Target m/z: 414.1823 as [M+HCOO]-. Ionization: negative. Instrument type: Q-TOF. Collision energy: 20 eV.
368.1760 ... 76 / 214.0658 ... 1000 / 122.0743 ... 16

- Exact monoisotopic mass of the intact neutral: 369.1835
- Formula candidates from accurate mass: C16H25ClFN7 (-0.8 ppm), C16H27N5O3S (+1.7 ppm), C14H32N3O4PS (-2.8 ppm), C15H29ClFN3O4 (+2.8 ppm), C12H27N5O8 (-5.1 ppm); 49 CHNOPSFCl formulas within 10 ppm
- Write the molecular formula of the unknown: C16H27N5O3S
- Note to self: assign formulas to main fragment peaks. 368.1760 C16H26N5O3S-; 214.0658 C8H12N3O2S-
- Moieties: sulfone, tertiary amine, urea, pyrazole
- Translate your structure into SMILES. c1(C2CS(=O)(=O)CCN2C(=O)NCCN(CC)C2CC2)cnn(C)c1
